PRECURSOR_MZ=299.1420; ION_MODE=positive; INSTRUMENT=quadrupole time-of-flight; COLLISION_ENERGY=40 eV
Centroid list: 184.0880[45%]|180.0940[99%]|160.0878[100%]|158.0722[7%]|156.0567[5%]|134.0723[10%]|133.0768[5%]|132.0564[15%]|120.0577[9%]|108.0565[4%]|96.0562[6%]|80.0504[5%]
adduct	[M+H]+
precursor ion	C15H16FN6+
formula	C15H15FN6
smiles	N#Cc1ccc(NCC2CC(F)CN2c2cccnn2)nc1
